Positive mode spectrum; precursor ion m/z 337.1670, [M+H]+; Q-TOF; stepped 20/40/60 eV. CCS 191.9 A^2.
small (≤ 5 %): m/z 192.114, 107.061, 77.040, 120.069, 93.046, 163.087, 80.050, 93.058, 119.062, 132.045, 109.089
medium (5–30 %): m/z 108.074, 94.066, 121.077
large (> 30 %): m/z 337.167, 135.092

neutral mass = 336.1586
formula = C19H20N4O2
rdbe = 12
smiles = Cn1cc2c(n1)CCCC2C(=O)N1CC(Oc2ccc(C#N)cc2)C1
